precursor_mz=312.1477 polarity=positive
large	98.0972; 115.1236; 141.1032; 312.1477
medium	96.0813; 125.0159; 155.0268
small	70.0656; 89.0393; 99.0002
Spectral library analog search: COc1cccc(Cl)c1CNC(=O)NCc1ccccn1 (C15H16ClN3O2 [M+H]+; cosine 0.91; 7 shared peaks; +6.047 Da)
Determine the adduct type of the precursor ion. [M+H]+
Which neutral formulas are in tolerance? C12H25NO6S (+0.5 ppm), C15H22ClN3O2 (+1.2 ppm), C14H27Cl2NO2 (-4.7 ppm), C8H19ClFN9O (+6.1 ppm), C13H21ClF3N3 (+9.0 ppm); 30 CHNOPSFCl formulas within 10 ppm
Formula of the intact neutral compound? C15H22ClN3O2
Which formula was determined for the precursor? C15H23ClN3O2+
Q: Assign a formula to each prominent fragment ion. 155.0268 C8H8ClO+; 141.1032 C7H13N2O+; 125.0159 C7H6Cl+; 115.1236 C6H15N2+; 98.0972 C6H12N+; 96.0813 C6H10N+; 89.0393 C7H5+; 70.0656 C4H8N+
Q: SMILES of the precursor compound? COc1cc(Cl)ccc1CNC(=O)NCC1CCCN1C
MS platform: Bruker timsTOF Pro 2
Energy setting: 20/40/60 eV combined
CCS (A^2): 173.0
